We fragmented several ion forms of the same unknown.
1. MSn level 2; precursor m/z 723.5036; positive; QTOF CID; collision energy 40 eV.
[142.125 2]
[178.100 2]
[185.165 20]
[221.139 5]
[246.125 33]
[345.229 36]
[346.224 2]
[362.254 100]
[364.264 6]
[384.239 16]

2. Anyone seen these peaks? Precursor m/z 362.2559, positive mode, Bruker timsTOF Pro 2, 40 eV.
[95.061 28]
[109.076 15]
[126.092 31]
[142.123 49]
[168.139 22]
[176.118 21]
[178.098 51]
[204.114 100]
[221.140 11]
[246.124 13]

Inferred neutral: 361.2482 from 723.5036 as [2M+H]+; 361.2486 from 362.2559 as [M+H]+
FORMULA: C19H31N5O2
FRAGMENTS: from the [M+H]+ precursor, 204.114 C11H14N3O+; 178.098 C9H12N3O+; 142.123 C8H16NO+; 126.092 C7H12NO+; 95.061 C5H7N2+
SMILES: Cn1cc(C2NC(=O)CCC2NC(C)CC(=O)N2CCCCCC2)cn1
NAME: (5R,6S)-5-{[4-(azepan-1-yl)-4-oxobutan-2-yl]amino}-6-(1-methyl-1H-pyrazol-4-yl)piperidin-2-one
